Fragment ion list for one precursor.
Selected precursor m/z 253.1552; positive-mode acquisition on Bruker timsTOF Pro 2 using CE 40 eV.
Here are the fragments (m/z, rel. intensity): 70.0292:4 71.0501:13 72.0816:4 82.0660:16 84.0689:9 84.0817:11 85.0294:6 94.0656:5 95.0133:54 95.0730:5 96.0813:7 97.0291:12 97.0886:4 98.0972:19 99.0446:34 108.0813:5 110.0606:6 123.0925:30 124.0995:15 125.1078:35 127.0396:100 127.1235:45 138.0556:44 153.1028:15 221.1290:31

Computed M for [M+H]+: 253.1552 - 1.0073 = 252.1479
Entry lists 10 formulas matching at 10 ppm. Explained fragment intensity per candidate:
C13H20N2O3 +2.1 ppm, 100%
C11H22F2N2S +3.0 ppm, 51%
C8H21ClN6O +5.5 ppm, 44%
C7H21N6O2P +6.2 ppm, 51%
C11H17FN6 -7.7 ppm, 40%
Only C13H20N2O3 explains m/z 95.0133, assigning it to C5H3O2+; C11H22F2N2S does not.
Chosen: C13H20N2O3. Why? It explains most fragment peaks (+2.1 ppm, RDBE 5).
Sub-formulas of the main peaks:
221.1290 C12H17N2O2+, loss of methanol (CH4O)
138.0556 C7H8NO2+, loss of C6H13NO
127.1235 C7H15N2+, loss of C6H6O3
127.0396 C6H7O3+, loss of C7H14N2
125.1078 C7H13N2+, loss of C6H8O3
99.0446 C5H7O2+, loss of C8H14N2O
95.0133 C5H3O2+, loss of C8H18N2O
Each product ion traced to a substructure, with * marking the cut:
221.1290 *C(=O)C1CC1C(=O)N1CCN(C2CC2)CC1
127.1235 *N1CCN(C2CC2)CC1
127.0396 *C(=O)C1CC1C(=O)OC
125.1078 *N1CCN(C2CC2)CC1
Output: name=methyl 2-(4-cyclopropylpiperazine-1-carbonyl)cyclopropane-1-carboxylate; formula=C13H20N2O3; smiles=COC(=O)C1CC1C(=O)N1CCN(C2CC2)CC1
